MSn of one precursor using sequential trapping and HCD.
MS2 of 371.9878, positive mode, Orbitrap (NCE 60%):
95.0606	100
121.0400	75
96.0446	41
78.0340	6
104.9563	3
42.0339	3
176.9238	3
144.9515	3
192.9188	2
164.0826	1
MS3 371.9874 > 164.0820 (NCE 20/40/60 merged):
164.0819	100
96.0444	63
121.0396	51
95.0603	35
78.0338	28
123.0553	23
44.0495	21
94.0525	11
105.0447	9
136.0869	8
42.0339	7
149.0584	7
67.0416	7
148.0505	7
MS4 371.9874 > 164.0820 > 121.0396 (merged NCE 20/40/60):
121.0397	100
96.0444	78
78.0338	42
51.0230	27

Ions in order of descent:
C13H11ClN3O4S2+ -(C5HClO3S2)-> C8H10N3O+ -(C2H5N)-> C6H5N2O+
ADDUCT: [M+H]+
FORMULA: C13H10ClN3O4S2
SMILES: CN1C(C(=O)Nc2ccccn2)=C(O)c2sc(Cl)cc2S1(=O)=O
NAME: Lornoxicam
